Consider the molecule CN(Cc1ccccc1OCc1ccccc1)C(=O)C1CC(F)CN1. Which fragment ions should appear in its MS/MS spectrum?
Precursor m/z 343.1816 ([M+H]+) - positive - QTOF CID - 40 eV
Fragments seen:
88.056:16[C4H7FN+] 91.055:100[C7H7+] 119.049:23[C8H7O+] 147.093:4[C6H12FN2O+] 169.101:3[C13H13+] 178.103:2[C11H13FN+] 179.086:6[C14H11+] 197.096:9[C14H13O+]
CCS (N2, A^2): 174.6
